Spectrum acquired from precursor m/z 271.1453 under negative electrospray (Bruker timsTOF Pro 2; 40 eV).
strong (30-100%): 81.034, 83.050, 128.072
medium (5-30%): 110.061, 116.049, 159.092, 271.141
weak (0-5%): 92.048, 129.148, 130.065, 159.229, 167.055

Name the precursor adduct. [M-H]-. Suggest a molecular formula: C16H20N2O2. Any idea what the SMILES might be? c1ccc2[nH]cc(CCNC(=O)C3(O)CCCC3)c2c1.
